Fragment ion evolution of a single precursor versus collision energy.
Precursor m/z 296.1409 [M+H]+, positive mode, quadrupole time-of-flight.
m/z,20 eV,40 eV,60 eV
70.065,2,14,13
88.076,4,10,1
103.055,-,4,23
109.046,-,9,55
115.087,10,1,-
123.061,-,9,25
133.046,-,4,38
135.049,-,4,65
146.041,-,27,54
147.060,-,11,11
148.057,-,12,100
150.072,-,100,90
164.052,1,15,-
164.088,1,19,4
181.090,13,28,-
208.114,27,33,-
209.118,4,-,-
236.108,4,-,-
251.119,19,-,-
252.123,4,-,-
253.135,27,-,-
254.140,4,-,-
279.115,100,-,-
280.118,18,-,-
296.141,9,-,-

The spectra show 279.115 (C14H16FN2O3+) as the strongest signal at low energy, with 148.057 (C9H7FN+) taking its place at high energy.
FRAGMENTS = 279.115 C14H16FN2O3+; 253.135 C13H18FN2O2+; 251.119 C13H16FN2O2+; 208.114 C12H15FNO+; 181.090 C10H12FNO+; 164.088 C10H11FN+; 164.052 C9H7FNO+; 150.072 C9H9FN+
FORMULA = C14H18FN3O3
SMILES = CC(C(=O)NC(N)=O)N1CCOC(c2ccc(F)cc2)C1
